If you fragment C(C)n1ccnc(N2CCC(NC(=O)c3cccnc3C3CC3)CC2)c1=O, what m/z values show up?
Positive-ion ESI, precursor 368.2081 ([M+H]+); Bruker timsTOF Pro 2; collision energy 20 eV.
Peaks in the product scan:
146.0608: 12 (C9H8NO+), 152.0825: 22 (C7H10N3O+), 204.1139: 4 (C11H14N3O+), 206.1294: 82 (C11H16N3O+), 368.2087: 100 (C20H26N5O2+)
Collision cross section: 190.7
